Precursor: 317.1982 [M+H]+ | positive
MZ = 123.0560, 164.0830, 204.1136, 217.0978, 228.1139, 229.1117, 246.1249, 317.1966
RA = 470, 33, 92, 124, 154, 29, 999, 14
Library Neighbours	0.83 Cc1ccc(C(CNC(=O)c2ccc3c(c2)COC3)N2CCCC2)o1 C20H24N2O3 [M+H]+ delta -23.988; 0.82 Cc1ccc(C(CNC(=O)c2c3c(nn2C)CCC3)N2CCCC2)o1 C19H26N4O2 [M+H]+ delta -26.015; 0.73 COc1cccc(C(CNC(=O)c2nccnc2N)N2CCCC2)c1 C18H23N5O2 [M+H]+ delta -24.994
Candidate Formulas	C10H24N10S (+1.0 ppm), C15H29N2O3P (-2.1 ppm), C9H26ClFN8O (+2.2 ppm), C17H24N4O2 (+3.2 ppm), C10H21FN10O (+8.0 ppm); 19 CHNOPSFCl formulas within 10 ppm
Formula	C17H24N4O2
Precursor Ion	C17H25N4O2+
Fragments	246.1249 C13H16N3O2+, 228.1139 C13H14N3O+, 123.0560 C6H7N2O+
Neutral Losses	C4H9N (pyrrolidine) to 246.1249
Smiles	Cc1ccc(C(CNC(=O)c2nn(C)cc2C)N2CCCC2)o1
Instrument	Bruker timsTOF Pro 2
Collision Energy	20 eV
Ccs	178.5
